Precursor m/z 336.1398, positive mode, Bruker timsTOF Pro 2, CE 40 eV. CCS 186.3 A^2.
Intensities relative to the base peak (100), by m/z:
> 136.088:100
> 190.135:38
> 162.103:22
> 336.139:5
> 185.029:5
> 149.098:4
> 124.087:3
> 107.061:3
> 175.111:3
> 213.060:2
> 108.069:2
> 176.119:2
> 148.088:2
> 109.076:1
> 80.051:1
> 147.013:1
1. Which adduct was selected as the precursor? [M+H]+
2. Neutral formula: C16H19ClFN5
3. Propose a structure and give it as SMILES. CCc1cc(N2CCC(Nc3ncc(Cl)cc3F)CC2)ncn1
